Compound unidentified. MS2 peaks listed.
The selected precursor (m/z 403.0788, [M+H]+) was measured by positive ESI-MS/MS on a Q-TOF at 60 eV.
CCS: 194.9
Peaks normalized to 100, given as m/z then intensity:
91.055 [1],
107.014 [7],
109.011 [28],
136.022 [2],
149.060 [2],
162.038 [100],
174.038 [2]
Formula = C19H18N2O4S2
Groups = sulfonamide, benzene ring, thiazole
Name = 2-[1-(3,4-dihydro-2H-1,5-benzodioxepine-7-sulfonyl)azetidin-3-yl]-1,3-benzothiazole
Smiles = O=S(=O)(c1ccc2c(c1)OCCCO2)N1CC(c2nc3ccccc3s2)C1
